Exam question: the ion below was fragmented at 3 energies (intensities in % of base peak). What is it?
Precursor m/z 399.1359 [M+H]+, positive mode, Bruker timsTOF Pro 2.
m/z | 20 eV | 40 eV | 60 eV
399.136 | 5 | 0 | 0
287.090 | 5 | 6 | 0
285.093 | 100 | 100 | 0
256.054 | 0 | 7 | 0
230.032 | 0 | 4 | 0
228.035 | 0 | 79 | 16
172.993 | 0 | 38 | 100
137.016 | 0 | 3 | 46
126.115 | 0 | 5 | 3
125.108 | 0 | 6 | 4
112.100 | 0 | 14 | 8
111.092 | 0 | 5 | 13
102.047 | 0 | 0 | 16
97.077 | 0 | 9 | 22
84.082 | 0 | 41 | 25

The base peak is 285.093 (C14H19Cl2N2+) when the collision energy is low and 172.993 (C8H7Cl2+) when it is high.
Fragments: 285.093 C14H19Cl2N2+; 228.035 C11H12Cl2N+; 172.993 C8H7Cl2+; 137.016 C8H6Cl+; 112.100 C6H12N2+; 111.092 C6H11N2+; 102.047 C8H6+; 97.077 C5H9N2+
Formula: C18H24Cl2N4O2
Smiles: COCc1noc(C(C)N2CCN(CCc3ccc(Cl)c(Cl)c3)CC2)n1
Name: 1-[2-(3,4-dichlorophenyl)ethyl]-4-{1-[3-(methoxymethyl)-1,2,4-oxadiazol-5-yl]ethyl}piperazine
